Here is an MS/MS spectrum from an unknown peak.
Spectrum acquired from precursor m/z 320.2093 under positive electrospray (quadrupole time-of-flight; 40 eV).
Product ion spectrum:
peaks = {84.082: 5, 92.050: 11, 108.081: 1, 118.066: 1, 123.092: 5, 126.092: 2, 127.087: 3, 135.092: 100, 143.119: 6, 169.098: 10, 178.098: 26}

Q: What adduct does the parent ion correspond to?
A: [M+H]+
Q: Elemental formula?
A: C16H25N5O2
Q: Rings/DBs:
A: 7
Q: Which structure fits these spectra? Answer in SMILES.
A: C(=O)(NCc1cccnc1N(C)C)N1CCCC(NC(C)=O)C1
